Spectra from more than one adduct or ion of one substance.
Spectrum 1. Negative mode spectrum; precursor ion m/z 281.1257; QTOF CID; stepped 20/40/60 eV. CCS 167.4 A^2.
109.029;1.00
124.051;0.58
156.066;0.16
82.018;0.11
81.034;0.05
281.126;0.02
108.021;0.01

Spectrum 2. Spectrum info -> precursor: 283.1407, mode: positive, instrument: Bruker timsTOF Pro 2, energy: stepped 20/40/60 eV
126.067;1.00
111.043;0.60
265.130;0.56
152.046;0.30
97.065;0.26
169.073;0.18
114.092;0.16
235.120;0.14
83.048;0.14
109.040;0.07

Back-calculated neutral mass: 282.1330 from 281.1257 as [M-H]-; 282.1334 from 283.1407 as [M+H]+.
FORMULA: C12H18N4O4
FRAGMENTS: from the [M+H]+ precursor, 265.130 C12H17N4O3+, 152.046 C6H6N3O2+, 126.067 C5H8N3O+, 111.043 C6H7O2+, 97.065 C6H9O+
SMILES: COc1cncnc1NC(=O)NCC1(O)CCOCC1
